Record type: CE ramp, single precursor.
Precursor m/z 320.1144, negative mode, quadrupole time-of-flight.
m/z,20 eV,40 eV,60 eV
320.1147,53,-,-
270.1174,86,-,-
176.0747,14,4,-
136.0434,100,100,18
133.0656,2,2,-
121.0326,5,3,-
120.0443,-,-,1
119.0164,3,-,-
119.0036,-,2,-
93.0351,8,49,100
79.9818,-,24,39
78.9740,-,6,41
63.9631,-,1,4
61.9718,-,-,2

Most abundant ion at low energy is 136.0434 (C4H10NO2S-); at high energy it is 93.0351 (C6H5O-).
adduct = [M-H]-
fragments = 270.1174 C13H20NO3S-; 176.0747 C7H14NO2S-; 136.0434 C4H10NO2S-; 93.0351 C6H5O-; 79.9818 H2NO2S-; 78.9740 HNO2S-
formula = C14H21F2NO3S
smiles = CCCCS(=O)(=O)NC(CC)c1ccccc1OC(F)F
